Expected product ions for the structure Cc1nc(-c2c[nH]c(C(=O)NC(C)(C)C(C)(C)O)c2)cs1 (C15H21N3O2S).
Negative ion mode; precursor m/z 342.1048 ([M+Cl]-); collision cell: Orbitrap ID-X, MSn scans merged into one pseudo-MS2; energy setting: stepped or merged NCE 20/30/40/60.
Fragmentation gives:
[306.1278, 100](C15H20N3O2S-) [122.0070, 39] [163.0335, 20](C8H7N2S-) [248.0858, 14](C12H14N3OS-).
